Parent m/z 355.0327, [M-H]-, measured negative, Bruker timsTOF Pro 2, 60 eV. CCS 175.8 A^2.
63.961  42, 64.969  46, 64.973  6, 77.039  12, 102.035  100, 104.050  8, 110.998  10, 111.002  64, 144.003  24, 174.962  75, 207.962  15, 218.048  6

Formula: C15H14ClFN2O3S
Fragments: 104.050 C7H6N-; 102.035 C7H4N-; 77.039 C6H5-; 64.969 HO2S-; 63.961 O2S-
Groups: amide; sulfonamide; benzene ring; aryl fluoride; aryl chloride
Name: 3-[(3-chloro-2-fluorobenzenesulfonamido)methyl]-N-methylbenzamide
Smiles: CNC(=O)c1cccc(CNS(=O)(=O)c2cccc(Cl)c2F)c1
